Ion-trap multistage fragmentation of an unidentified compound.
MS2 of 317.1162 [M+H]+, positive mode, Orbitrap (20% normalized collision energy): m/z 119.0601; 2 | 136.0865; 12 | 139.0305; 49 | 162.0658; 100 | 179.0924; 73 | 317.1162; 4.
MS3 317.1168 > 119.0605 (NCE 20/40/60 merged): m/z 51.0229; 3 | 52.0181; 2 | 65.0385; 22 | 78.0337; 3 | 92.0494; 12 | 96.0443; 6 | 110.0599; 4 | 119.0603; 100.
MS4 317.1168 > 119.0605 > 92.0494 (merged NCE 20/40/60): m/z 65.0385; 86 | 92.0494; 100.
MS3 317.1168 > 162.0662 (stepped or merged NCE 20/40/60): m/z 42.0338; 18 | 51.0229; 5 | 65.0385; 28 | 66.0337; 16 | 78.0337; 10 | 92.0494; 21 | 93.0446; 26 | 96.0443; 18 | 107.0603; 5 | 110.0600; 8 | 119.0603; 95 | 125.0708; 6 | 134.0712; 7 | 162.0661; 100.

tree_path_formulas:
C16H18ClN4O+ -(C9H11ClN2O)-> C7H7N2+ -(CHN)-> C6H6N+
C16H18ClN4O+ -(C8H10ClN)-> C8H8N3O+
Q: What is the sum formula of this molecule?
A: C16H17ClN4O
Q: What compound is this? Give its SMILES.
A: CC(NC(=O)N1CCc2nccnc2C1)c1cccc(Cl)c1
